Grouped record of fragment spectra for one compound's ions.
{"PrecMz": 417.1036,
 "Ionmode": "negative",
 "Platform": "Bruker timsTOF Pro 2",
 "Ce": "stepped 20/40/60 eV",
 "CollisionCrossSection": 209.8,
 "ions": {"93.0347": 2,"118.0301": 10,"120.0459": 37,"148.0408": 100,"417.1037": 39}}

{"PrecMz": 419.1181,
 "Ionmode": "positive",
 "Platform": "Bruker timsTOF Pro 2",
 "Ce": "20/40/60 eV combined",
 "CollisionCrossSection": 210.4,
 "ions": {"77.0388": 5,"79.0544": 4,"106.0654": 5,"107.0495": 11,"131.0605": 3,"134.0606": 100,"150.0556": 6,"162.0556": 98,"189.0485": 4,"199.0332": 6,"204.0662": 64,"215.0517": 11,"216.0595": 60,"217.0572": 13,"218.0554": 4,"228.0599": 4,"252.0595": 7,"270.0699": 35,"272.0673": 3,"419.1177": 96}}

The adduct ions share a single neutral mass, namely 418.1109 from 417.1036 as [M-H]-; 418.1108 from 419.1181 as [M+H]+.
Provide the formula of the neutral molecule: C22H18N4O3S
Major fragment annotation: from the [M+H]+ precursor, 270.0699 C14H12N3OS+, 216.0595 C11H10N3S+, 204.0662 C11H10NO3+, 162.0556 C9H8NO2+, 134.0606 C8H8NO+
What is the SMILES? O=C(CCN1C(=O)COc2ccccc21)Nc1ccc(-c2cn3ccsc3n2)cc1
